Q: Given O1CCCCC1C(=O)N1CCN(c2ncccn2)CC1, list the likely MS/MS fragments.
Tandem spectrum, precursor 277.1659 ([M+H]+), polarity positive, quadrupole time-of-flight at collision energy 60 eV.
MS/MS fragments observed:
{"Mz": [122.0720, 85.0659, 79.0296, 80.0506, 95.0613, 96.0560, 67.0550, 120.0548, 148.0876, 78.0359, 149.0849, 121.0780, 133.0652, 81.0462, 132.0584, 83.0603, 106.0404, 131.0608, 105.0442], "int": [1.00, 0.27, 0.27, 0.25, 0.13, 0.13, 0.08, 0.08, 0.07, 0.06, 0.03, 0.03, 0.03, 0.02, 0.02, 0.02, 0.02, 0.02, 0.02]}
